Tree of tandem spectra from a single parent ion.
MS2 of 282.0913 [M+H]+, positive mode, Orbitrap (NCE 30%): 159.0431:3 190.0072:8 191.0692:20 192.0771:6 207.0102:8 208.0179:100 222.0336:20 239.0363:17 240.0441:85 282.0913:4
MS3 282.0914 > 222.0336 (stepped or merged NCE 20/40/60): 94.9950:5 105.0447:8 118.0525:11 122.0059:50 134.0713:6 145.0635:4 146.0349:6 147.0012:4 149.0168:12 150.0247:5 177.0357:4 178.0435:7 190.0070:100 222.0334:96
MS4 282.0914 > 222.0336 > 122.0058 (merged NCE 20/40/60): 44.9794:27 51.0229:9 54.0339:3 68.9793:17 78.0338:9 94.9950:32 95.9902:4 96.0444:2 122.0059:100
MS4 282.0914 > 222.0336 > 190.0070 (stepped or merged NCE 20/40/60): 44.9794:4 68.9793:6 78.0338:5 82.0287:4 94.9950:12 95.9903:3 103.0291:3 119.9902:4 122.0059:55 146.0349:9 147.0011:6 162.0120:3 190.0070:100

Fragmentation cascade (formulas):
C12H16N3O3S+ -(C3H8O)-> C9H8N3O2S+ -(CH4O)-> C8H4N3OS+
1. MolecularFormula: C12H15N3O3S
2. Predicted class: Organoheterocyclic compounds > Benzimidazoles
3. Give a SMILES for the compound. CCC[S+]([O-])c1ccc2nc(NC(=O)OC)[nH]c2c1
4. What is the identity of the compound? Ricobendazole
5. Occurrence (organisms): Penicillium solitum
